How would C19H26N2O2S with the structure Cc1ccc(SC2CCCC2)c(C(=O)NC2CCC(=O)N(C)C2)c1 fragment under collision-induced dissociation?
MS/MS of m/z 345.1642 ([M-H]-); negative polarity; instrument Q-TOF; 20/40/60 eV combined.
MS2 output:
mz INTENSITY
99.0300 5
123.0271 9
277.1011 100
278.1091 10
345.1655 40
